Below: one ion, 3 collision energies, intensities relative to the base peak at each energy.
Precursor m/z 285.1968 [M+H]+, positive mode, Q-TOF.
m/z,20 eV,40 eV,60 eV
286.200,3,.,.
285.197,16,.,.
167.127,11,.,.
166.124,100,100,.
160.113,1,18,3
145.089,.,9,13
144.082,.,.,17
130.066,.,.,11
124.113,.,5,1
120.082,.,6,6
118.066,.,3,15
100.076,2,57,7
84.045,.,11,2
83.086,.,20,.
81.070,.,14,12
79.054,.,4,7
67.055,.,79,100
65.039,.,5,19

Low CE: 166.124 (C10H16NO+) most intense. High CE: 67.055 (C5H7+) most intense.
Peak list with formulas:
166.124 C10H16NO+, 160.113 C11H14N+, 145.089 C10H11N+, 144.082 C10H10N+, 130.066 C9H8N+, 118.066 C8H8N+, 100.076 C5H10NO+, 84.045 C4H6NO+
What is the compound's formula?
C18H24N2O
Structure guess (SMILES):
CC(CNC(=O)CC1C=CCC1)N1CCc2ccccc21
Name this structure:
2-(cyclopent-2-en-1-yl)-N-[2-(2,3-dihydro-1H-indol-1-yl)propyl]acetamide
